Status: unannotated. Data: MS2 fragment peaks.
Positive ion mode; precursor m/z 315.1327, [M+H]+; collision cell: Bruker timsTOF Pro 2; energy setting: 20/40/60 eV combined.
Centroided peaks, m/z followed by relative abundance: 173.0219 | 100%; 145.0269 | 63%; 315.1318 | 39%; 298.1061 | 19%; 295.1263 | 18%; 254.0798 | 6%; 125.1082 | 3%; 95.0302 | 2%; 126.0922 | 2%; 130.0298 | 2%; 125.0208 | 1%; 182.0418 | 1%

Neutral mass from [M+H]+: 315.1327 - 1.0073 = 314.1254 Da.
48 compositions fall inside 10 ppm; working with C15H17F3N2O2 (+3.9 ppm; RDBE 7).
Peak-by-peak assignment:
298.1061 C15H15F3NO2+, loss of ammonia (H3N)
295.1263 C15H17F2N2O2+, loss of hydrogen fluoride (FH)
254.0798 C13H11F3NO+, loss of C2H7NO
173.0219 C8H4F3O+, loss of C7H14N2O
145.0269 C7H4F3+, loss of C8H14N2O2
Result: 2-{1-[2-(trifluoromethyl)benzoyl]piperidin-4-yl}acetamide | C15H17F3N2O2 | NC(=O)CC1CCN(C(=O)c2ccccc2C(F)(F)F)CC1
